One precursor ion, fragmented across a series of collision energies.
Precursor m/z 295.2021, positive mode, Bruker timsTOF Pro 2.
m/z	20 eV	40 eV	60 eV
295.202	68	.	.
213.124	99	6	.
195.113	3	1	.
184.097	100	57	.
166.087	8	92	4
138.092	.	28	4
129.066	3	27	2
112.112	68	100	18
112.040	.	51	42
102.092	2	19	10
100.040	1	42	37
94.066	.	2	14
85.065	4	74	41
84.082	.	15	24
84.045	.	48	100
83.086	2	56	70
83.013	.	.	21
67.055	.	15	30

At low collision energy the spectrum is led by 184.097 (C9H14NO3+); at high energy, 84.045 (C4H6NO+) takes over.
1. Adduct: [M+H]+
2. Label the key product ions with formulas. 213.124 C10H17N2O3+, 184.097 C9H14NO3+, 166.087 C9H12NO2+, 138.092 C8H12NO+, 129.066 C5H9N2O2+, 112.112 C7H14N+, 112.040 C5H6NO2+, 102.092 C5H12NO+
3. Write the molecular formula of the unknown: C16H26N2O3
4. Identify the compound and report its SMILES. O=C(NCC1CCCO1)C1CC(=O)N(C2CCCCC2)C1
